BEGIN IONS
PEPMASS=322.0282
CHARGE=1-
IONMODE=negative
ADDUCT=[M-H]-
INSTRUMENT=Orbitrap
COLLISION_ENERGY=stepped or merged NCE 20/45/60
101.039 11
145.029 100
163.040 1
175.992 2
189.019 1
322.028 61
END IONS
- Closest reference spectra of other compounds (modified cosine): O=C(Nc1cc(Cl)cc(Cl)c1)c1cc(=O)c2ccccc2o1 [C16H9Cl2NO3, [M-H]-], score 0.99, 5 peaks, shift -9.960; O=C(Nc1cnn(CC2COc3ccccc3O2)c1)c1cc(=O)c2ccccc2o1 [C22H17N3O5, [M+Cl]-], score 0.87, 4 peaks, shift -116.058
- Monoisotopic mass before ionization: 323.0365
- Formula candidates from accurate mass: C16H9N3O3S (-3.1 ppm), C9H14F4NO3PS (-4.1 ppm), C8H17Cl2FN3O3P (-4.3 ppm), C7H16F2N3O3PS2 (+5.0 ppm); 46 CHNOPSFCl formulas within 5 ppm
- What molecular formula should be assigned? C16H9N3O3S
- Main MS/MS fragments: 145.029 C9H5O2-; 101.039 C8H5-
- What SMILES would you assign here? O=C(Nc1ccc2nsnc2c1)c1coc2ccccc2c1=O
